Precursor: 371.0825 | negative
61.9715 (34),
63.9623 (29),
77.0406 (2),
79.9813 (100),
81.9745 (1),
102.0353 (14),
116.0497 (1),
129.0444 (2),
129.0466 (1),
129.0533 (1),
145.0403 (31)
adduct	[M-H]-
candidate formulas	C17H16N4O4S (+1.5 ppm), C24H17ClO2 (-5.2 ppm), C14H20N4O4S2 (-7.6 ppm); 147 CHNOPSFCl formulas within 10 ppm
formula	C17H16N4O4S
fragments	102.0353 C7H4N-; 79.9813 H2NO2S-; 63.9623 O2S-; 61.9715 NOS-
smiles	NS(=O)(=O)Cc1ccc(NC(=O)Cn2ncc(=O)c3ccccc32)cc1
instrument	Bruker timsTOF Pro 2
collision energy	60 eV
ccs	191.0
